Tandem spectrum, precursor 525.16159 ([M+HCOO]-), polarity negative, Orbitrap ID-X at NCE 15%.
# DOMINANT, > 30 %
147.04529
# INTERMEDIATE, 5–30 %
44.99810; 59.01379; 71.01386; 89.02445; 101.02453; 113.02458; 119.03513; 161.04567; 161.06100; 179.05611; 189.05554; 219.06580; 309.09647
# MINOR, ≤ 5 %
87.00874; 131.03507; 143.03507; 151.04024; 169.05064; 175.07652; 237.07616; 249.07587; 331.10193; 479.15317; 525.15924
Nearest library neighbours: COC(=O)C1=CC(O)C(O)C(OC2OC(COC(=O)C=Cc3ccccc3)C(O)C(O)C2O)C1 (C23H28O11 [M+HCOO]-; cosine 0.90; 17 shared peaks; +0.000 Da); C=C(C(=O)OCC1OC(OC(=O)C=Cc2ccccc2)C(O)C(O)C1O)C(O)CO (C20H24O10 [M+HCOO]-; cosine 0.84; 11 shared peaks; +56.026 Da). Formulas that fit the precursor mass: C23H28O11 (+0.5 ppm), C10H26F6N10OS2 (-0.6 ppm), C27H29ClN2O2S (-0.9 ppm), C19H32F4O5S2 (+1.4 ppm), C22H29ClF4N2OS (+1.8 ppm); 172 CHNOPSFCl formulas within 5 ppm. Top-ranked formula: C23H28O11. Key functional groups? ester; alcohol; methoxy; glycoside; benzene ring. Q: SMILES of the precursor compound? COC(=O)C1=CC(O)C(O)C(OC2OC(CO)C(O)C(O)C2OC(=O)C=Cc2ccccc2)C1.
